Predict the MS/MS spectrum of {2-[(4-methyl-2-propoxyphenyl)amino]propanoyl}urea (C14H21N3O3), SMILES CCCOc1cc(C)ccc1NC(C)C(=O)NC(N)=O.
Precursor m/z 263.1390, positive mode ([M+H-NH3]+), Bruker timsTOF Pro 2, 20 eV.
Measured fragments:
# +++, 30-100%
192.1390 [C12H18NO+] 165.1156 [C10H15NO+]
# ++, 5-30%
150.0921 [C9H12NO+] 123.0684 [C7H9NO+]
# +, 0-5%
221.0934 [C11H13N2O3+] 163.1001 [C10H13NO+]
